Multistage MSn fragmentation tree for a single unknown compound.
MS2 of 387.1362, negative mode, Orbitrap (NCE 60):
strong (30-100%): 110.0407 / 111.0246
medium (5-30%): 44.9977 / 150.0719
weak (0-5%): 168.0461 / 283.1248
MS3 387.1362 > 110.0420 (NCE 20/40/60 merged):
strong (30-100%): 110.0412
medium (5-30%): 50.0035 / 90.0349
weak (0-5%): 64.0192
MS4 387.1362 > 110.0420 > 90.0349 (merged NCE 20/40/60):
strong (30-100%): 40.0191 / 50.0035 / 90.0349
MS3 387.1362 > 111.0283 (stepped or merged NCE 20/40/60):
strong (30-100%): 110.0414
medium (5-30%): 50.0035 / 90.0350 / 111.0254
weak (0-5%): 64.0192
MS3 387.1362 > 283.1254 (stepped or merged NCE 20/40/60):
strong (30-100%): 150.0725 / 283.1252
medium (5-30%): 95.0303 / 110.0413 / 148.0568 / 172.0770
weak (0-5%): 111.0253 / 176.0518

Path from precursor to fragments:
C20H20FN2O5- -(C3H4O4)-> C17H16FN2O-
{"adduct": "[M+HCOO]-", "formula": "C19H19FN2O3", "smiles": "O=C(COc1ccc(F)cc1)NC1CCC(=O)NC1c1ccccc1"}
